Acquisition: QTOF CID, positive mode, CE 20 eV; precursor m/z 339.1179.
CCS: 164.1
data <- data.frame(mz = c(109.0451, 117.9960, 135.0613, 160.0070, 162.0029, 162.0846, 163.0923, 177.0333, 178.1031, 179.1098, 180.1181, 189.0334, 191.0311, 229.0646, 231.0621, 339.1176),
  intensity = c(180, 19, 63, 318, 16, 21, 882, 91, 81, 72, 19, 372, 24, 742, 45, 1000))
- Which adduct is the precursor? [M+H]+
- Interpreted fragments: 229.0646 C9H13N2O3S+; 178.1031 C11H13FN+; 163.0923 C11H12F+; 160.0070 C5H6NO3S+; 109.0451 C7H6F+
- Anyone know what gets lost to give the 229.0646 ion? C7H7F
- Based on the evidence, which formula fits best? C16H19FN2O3S
- Which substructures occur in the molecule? sulfonamide, benzene ring, pyrrolidine, aryl fluoride
- Best-matching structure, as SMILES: C1CCN(S(=O)(=O)c2c(C)noc2C)C1Cc1cccc(F)c1
